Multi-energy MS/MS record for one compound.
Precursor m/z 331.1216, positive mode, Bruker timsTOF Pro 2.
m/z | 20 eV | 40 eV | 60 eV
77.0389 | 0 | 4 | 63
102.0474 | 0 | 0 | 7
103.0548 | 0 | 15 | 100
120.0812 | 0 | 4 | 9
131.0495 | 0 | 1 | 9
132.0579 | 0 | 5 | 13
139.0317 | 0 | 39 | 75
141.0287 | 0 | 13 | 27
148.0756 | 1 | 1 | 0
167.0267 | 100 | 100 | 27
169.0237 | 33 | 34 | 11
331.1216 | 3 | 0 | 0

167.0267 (C9H8ClO+) dominates at low energy and 103.0548 (C8H7+) at high energy.
1. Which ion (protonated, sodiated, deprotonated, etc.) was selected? [M+H]+
2. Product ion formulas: 167.0267 C9H8ClO+; 139.0317 C8H8Cl+; 103.0548 C8H7+; 77.0389 C6H5+
3. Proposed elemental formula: C18H19ClN2O2
4. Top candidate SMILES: CNC(=O)c1ccc(CNCc2cc(Cl)cc3c2OCC3)cc1
